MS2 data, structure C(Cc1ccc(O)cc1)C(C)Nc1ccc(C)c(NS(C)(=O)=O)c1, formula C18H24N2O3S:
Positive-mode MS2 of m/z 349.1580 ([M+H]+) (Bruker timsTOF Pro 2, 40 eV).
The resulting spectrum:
strong (>30%): 107.050
medium (5-30%): 105.058 121.076 122.084 201.070
weak (<5%): 77.039
Ion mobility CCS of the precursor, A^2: 180.8
